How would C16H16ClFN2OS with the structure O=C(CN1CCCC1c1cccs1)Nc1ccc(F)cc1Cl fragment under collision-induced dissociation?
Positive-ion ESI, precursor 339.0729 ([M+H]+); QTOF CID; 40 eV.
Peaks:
strong (>30%): 137.0425 [C8H9S+] 97.0108 [C5H5S+]
medium (5-30%): 103.0545 135.0269 82.0653 [C5H8N+] 111.0261 [C6H7S+] 104.0620 91.0545 158.0173 [C7H6ClFN+] 166.0688 [C9H12NS+]
weak (<5%): 109.0108 [C6H5S+]
CCS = 175.7
